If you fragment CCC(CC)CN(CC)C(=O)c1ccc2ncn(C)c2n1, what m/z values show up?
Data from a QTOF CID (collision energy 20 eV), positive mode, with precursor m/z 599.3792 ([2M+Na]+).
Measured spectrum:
[311.185; 100 | 191.046; 8 | 173.036; 7]
CCS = 247.4
